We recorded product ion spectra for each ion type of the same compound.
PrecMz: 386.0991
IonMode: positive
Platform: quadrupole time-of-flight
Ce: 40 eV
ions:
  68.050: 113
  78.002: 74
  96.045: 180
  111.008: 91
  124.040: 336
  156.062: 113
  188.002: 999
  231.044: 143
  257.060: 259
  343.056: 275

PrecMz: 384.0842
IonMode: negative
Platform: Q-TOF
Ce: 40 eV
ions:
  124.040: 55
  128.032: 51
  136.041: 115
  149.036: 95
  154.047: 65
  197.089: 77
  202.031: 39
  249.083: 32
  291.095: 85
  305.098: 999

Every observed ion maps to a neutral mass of 385.0918 from 386.0991 as [M+H]+, 385.0915 from 384.0842 as [M-H]-.
Which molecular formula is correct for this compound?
C16H17F2N3O4S
What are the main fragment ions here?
from the [M-H]- precursor, 291.095 C15H13F2N2O2-; 197.089 C10H11F2N2-; 154.047 C8H6F2N-; 136.041 C7H6NO2-; 124.040 C6H6NO2-
Deduced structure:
S(=O)(=O)(NC)c1ccc(C(=O)N2CCN(c3cc(F)ccc3F)CC2)o1
